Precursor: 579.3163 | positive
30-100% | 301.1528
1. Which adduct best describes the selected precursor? [2M+Na]+
2. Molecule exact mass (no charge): 278.1630
3. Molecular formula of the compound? C15H22N2O3
4. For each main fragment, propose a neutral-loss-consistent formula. 301.1528 C15H22N2NaO3+
5. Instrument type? Bruker timsTOF Pro 2
6. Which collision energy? 40 eV
7. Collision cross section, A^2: 244.9
